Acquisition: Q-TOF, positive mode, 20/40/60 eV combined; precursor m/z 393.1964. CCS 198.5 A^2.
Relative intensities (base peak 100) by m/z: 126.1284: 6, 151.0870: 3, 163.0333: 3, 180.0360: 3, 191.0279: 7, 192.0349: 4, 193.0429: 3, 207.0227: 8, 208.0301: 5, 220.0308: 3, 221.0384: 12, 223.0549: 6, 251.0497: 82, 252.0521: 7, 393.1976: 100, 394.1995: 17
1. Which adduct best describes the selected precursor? [M+H]+
2. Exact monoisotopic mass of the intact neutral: 392.1882
3. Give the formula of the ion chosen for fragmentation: C19H29N4O3S+
4. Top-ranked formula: C19H28N4O3S
5. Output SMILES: c12c(OC)nc(COC)nc1sc(C(=O)NCCC1CCN(C)CC1)c2C
